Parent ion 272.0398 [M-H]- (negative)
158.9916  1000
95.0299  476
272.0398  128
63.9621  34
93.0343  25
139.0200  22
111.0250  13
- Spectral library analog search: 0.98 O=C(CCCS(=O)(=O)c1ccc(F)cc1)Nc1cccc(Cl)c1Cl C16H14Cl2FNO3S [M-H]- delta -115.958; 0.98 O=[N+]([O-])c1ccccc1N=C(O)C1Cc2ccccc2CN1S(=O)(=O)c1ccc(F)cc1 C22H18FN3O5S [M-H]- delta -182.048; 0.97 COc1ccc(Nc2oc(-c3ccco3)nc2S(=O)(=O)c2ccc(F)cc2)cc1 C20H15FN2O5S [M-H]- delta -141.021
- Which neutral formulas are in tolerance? C11H12FNO4S (-0.1 ppm), C9H6F3N5O2 (-1.0 ppm), C12H13F2NS2 (+4.9 ppm); 15 CHNOPSFCl formulas within 5 ppm
- Composition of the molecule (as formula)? C11H12FNO4S
- Top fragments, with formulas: 158.9916 C6H4FO2S-, 95.0299 C6H4F-, 63.9621 O2S-
- Anyone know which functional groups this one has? carboxylic acid; sulfonamide; benzene ring; pyrrolidine; aryl fluoride
- Structure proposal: O=C(O)C1CCCN1S(=O)(=O)c1ccc(F)cc1
- Known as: 1-[(4-fluorophenyl)sulfonyl]-2-pyrrolidinecarboxylic acid
- Instrument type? Orbitrap ID-X
- CE: stepped or merged NCE 20/30/60
